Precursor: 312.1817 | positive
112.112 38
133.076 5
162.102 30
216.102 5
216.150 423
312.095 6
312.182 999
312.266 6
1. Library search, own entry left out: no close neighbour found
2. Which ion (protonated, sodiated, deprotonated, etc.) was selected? [M+H]+
3. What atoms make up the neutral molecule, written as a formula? C17H21N5O
4. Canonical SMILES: c1cnc(OCC2CCCN(c3ccnc(C4CC4)n3)C2)nc1
5. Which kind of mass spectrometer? Orbitrap ID-X
6. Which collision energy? NCE 20
